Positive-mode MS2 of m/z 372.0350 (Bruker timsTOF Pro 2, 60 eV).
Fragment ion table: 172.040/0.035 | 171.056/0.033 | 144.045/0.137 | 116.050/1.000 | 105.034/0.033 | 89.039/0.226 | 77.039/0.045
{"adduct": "[M+H]+", "formula": "C17H14BrN3O2", "fragments": "172.040 C10H6NO2+; 171.056 C10H7N2O+; 144.045 C9H6NO+; 116.050 C8H6N+; 77.039 C6H5+", "groups": "amide; benzene ring; pyridine; aryl bromide", "smiles": "CCN(C(=O)c1coc(-c2ccccc2)n1)c1ccc(Br)cn1"}
